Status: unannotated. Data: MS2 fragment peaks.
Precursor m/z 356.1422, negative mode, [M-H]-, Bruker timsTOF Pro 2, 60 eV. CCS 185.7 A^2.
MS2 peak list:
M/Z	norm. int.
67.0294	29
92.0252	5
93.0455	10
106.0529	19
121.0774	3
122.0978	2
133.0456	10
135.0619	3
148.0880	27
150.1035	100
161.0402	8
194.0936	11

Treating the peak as [M-H]- leaves a neutral of 356.1422 + 1.0073 = 357.1495 Da.
69 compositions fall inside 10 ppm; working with C19H20FN3O3 (+1.7 ppm; RDBE 11).
So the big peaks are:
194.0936 C9H12N3O2-, loss of C10H7FO
150.1035 C8H12N3-, loss of C11H7FO3
148.0880 C8H10N3-, loss of C11H9FO3
133.0456 C9H6F-, loss of C10H13N3O3
93.0455 C5H5N2-, loss of C14H14FNO3
92.0252 C4H2N3-, loss of C15H17FO3
67.0294 C3H3N2-, loss of C16H16FNO3
Fragmentation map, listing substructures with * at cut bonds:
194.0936 *N1CCCCC1c1[nH]ncc1C(=O)O
150.1035 *c1cn[nH]c1C1CCCCN1*
148.0880 *c1cn[nH]c1C1CCCCN1*
133.0456 *CC=Cc1ccc(F)cc1
Match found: C19H20FN3O3 / O=C(O)c1cn[nH]c1C1CCCCN1C(=O)CC=Cc1ccc(F)cc1
